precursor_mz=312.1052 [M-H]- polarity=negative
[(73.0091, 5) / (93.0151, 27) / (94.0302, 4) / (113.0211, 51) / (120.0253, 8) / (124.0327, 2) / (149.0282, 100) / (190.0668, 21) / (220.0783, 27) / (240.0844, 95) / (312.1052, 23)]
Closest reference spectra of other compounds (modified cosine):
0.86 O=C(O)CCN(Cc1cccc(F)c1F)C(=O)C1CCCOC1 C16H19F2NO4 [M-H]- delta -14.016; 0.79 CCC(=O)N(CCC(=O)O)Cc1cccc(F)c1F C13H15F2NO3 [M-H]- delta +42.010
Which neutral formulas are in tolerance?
C12H22Cl2FN3O (+0.3 ppm), C15H17F2NO4 (-0.3 ppm), C10H23N3O4S2 (-1.7 ppm), C10H15N7O5 (-3.2 ppm), C15H21Cl2N3 (+3.9 ppm); 42 CHNOPSFCl formulas within 10 ppm
Empirical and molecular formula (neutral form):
C15H17F2NO4
Which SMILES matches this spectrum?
O=C(O)CCN(Cc1cccc(F)c1F)C(=O)C1CCCO1
Title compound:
3-{N-[(2,3-difluorophenyl)methyl]-1-(oxolan-2-yl)formamido}propanoic acid
Instrument:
Bruker timsTOF Pro 2
Collision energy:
20/40/60 eV combined
Collision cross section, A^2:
172.1
